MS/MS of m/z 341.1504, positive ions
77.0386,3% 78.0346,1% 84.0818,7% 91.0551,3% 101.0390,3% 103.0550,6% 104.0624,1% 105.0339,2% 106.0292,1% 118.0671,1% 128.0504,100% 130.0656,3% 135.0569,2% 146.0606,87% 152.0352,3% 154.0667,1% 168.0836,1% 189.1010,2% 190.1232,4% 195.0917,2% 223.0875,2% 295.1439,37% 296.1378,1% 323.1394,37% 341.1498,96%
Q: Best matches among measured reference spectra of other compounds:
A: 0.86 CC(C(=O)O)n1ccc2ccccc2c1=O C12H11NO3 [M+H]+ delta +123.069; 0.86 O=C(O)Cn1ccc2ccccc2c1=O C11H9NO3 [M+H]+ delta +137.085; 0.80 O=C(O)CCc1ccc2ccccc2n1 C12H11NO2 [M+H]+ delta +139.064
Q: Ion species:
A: [M+H]+
Q: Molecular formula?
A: C19H20N2O4
Q: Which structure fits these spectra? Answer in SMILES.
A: c1nc(C(=O)O)ccc1C(=O)N1CC(c2ccccc2)OCC1(C)C
Q: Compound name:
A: 5-(5,5-dimethyl-2-phenylmorpholine-4-carbonyl)pyridine-2-carboxylic acid
Q: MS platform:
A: Bruker timsTOF Pro 2
Q: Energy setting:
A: stepped 20/40/60 eV
Q: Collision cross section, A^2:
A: 176.4
